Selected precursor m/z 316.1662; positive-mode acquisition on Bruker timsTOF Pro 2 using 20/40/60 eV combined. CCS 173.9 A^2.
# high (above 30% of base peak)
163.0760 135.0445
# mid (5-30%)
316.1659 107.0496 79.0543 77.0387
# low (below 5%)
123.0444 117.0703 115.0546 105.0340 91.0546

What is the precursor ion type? [M+H]+. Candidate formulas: C10H27ClN5O2P (-0.5 ppm), C11H27Cl2N5O (-1.1 ppm), C17H21N3O3 (+2.0 ppm); 34 CHNOPSFCl formulas within 10 ppm. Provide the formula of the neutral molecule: C17H21N3O3. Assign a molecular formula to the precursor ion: C17H22N3O3+. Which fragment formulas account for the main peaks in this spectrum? 163.0760 C10H11O2+, 135.0445 C8H7O2+, 123.0444 C7H7O2+, 117.0703 C9H9+, 107.0496 C7H7O+, 105.0340 C7H5O+, 79.0543 C6H7+, 77.0387 C6H5+. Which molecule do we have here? (1R,2R,3S)-3-{[(3,4-dihydro-2H-1,5-benzodioxepin-6-yl)methyl]amino}-2-(1H-pyrazol-1-yl)cyclobutan-1-ol. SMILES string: C(NC1CC(O)C1n1cccn1)c1cccc2c1OCCCO2.
